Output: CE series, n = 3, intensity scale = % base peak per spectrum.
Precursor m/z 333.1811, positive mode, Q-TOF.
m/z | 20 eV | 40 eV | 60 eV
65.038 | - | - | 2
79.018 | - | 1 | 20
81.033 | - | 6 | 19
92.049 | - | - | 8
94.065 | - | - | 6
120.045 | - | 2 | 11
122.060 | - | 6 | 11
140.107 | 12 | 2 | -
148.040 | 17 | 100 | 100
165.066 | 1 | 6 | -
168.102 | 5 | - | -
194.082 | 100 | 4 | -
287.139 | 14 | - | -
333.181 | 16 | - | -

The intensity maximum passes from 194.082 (C10H12NO3+) at low energy to 148.040 (C8H6NO2+) at high energy.
1. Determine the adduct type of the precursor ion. [M+H]+
2. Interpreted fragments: 287.139 C16H19N2O3+, 194.082 C10H12NO3+, 148.040 C8H6NO2+, 140.107 C8H14NO+, 122.060 C7H8NO+, 120.045 C7H6NO+, 81.033 C5H5O+, 79.018 C5H3O+
3. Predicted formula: C18H24N2O4
4. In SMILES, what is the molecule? c1(C(=O)NC(C)CCc2ccco2)c(C)[nH]c(C(=O)OCC)c1C
